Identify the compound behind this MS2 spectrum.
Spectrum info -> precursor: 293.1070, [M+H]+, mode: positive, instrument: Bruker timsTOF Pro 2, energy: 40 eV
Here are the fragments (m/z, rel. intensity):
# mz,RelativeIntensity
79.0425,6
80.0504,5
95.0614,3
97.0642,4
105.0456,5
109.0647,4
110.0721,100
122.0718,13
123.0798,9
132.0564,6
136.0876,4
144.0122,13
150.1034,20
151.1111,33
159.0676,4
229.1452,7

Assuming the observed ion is [M+H]+, M is 293.1070 - 1.0073 = 292.0997 Da.
The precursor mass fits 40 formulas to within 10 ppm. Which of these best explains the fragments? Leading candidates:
C13H16N4O2S +1.1 ppm, 100%
C10H17FN4O3S -2.8 ppm, 100%
C11H21N2O3PS -4.5 ppm, 100%
Rather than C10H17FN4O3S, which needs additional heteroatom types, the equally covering C13H16N4O2S is selected (+1.1 ppm, RDBE 8).
The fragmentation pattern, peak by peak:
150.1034 C8H12N3+, loss of C5H5NO2S
144.0122 C5H6NO2S+, loss of C8H11N3
122.0718 C6H8N3+, loss of C7H9NO2S
110.0721 C5H8N3+, loss of C8H9NO2S
79.0425 C5H5N+, loss of C8H12N3O2S
Fragmentation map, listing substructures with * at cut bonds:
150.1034 *Nc1cc(C2CCCC2)[nH]n1
144.0122 *S(=O)(=O)c1cccnc1
79.0425 *c1cccnc1
Taken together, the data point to O=S(=O)(Nc1cc(C2CCCC2)[nH]n1)c1cccnc1 (C13H16N4O2S).
